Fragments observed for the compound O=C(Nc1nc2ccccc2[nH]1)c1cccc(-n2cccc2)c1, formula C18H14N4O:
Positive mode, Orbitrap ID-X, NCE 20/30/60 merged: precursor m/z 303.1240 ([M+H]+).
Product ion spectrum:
115.0541 | 17; 141.0574 | 11 [C10H7N+]; 142.0651 | 56 [C10H8N+]; 160.0757 | 38; 165.0068 | 4; 170.0602 | 100 [C11H8NO+]; 303.1245 | 38 [C18H15N4O+]
